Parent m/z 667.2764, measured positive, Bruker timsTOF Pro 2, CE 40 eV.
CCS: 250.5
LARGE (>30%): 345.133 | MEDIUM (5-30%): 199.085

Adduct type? [2M+Na]+. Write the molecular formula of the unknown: C18H18N4O2. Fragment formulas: 345.133 C18H18N4NaO2+; 199.085 C10H12N2NaO+. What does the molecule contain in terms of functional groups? amide, benzene ring, pyridine. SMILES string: CC(C)C(NC(=O)c1ccccn1)c1nc(-c2ccccc2)no1. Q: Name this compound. N-[2-methyl-1-(3-phenyl-1,2,4-oxadiazol-5-yl)propyl]pyridine-2-carboxamide.
